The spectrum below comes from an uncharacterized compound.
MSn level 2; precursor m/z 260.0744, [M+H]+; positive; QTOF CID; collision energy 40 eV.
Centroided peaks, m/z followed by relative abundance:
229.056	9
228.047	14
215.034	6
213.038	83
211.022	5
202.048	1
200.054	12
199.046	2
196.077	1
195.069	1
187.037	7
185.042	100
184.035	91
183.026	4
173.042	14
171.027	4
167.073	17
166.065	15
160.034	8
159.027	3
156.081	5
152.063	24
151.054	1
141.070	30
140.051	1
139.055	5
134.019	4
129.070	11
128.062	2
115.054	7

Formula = C14H13NO2S
Groups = amide; benzene ring; thiophene
Smiles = CONC(=O)c1cc2c(s1)-c1ccccc1CC2
